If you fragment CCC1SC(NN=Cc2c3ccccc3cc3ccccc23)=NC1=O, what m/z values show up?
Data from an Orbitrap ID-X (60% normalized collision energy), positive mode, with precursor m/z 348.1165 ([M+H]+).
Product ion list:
high (> 30 %)	56.049,73.011 [C3H5S+],177.070 [C14H9+],204.081 [C15H10N+]
mid (5–30 %)	44.979 [CHS+],69.033 [C4H5O+],75.026 [C3H7S+],83.060 [C4H7N2+],102.012 [C2H4N3S+],115.032 [C4H7N2S+],142.043 [C5H8N3S+],145.043 [C5H9N2OS+],176.062 [C14H8+],179.086 [C14H11+],195.081,203.073 [C15H9N+]
